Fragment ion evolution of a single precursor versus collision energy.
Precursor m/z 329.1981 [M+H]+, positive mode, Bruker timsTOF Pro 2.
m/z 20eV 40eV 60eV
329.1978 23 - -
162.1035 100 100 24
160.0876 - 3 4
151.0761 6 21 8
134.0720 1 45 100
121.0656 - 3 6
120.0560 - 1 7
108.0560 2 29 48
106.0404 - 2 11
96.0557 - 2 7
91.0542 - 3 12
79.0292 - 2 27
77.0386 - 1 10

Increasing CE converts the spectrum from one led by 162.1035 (C9H12N3+) to one led by 134.0720 (C7H8N3+).
- Formula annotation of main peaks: 162.1035 C9H12N3+; 151.0761 C9H11O2+; 134.0720 C7H8N3+; 108.0560 C5H6N3+; 106.0404 C5H4N3+; 91.0542 C7H7+; 79.0292 C4H3N2+
- Empirical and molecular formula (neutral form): C18H24N4O2
- Name: N-[(3,5-dimethoxyphenyl)methyl]-1-(pyrimidin-2-yl)piperidin-3-amine
- Structure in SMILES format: COc1cc(CNC2CCCN(c3ncccn3)C2)cc(OC)c1
